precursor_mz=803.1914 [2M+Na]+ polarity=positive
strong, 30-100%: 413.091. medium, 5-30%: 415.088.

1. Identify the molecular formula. C17H16ClFN6O2
2. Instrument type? Bruker timsTOF Pro 2
3. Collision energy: 20 eV
4. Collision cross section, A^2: 279.7
